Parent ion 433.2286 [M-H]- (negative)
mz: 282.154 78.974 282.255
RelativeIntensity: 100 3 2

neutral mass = 434.2352
formula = C22H34N4O3S
fragments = 282.154 C15H24NO2S-
smiles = CC(C)c1cc(C(C)C)c(S(=O)(=O)NCc2nnc(C3CCOC3)[nH]2)c(C(C)C)c1
instrument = Bruker timsTOF Pro 2
collision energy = 40 eV
ccs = 215.1
